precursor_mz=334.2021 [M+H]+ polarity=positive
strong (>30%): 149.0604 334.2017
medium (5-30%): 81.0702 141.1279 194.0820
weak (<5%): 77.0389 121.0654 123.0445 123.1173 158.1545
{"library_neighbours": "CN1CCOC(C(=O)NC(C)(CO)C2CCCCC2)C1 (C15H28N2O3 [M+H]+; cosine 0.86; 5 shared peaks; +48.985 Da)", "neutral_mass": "333.1940", "candidate_formulas": "C19H27NO4 (+2.4 ppm), C17H29F2NOS (+3.1 ppm), C13H28N5O3P (+5.5 ppm); 21 CHNOPSFCl formulas within 10 ppm", "formula": "C19H27NO4", "smiles": "C1(NC(=O)Cc2ccc3c(c2)OCCO3)CCCOC1CC(C)C", "instrument": "Bruker timsTOF Pro 2", "collision_energy": "20/40/60 eV combined", "ccs": "184.9"}
